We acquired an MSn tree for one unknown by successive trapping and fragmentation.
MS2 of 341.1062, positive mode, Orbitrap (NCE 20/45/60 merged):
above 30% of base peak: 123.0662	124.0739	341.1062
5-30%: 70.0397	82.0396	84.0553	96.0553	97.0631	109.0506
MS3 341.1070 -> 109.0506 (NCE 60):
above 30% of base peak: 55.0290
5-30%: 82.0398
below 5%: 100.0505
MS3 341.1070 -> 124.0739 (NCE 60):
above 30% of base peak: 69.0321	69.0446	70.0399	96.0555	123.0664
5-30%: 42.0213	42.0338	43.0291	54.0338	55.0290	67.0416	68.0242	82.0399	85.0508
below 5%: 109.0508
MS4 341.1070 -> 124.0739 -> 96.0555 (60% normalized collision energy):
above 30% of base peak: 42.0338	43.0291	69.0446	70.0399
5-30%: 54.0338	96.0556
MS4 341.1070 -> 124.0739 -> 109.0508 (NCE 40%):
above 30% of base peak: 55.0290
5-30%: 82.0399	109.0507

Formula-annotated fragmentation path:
C17H17N4O2S+ -(C13H12O2S)-> C4H5N4+
C17H17N4O2S+ -(C12H9O2S)-> C5H8N4+ -(CH2N)-> C4H6N3+
C17H17N4O2S+ -(C12H9O2S)-> C5H8N4+ -(CH3)-> C4H5N4+
{"adduct": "[M+H]+", "formula": "C17H16N4O2S", "smiles": "O=S(=O)(c1cccc(-c2ccccc2)c1)N1CCCn2ncnc21"}
